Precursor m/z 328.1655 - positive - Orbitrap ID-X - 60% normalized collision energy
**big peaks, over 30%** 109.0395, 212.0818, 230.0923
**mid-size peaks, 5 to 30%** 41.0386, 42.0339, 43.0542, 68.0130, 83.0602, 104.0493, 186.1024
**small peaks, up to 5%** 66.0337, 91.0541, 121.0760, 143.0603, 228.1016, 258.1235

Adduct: [M+H]+
Formula: C18H21N3O3
Smiles: CCOC(=O)c1c(C)nc(-c2ccccc2)nc1NC(=O)C(C)C
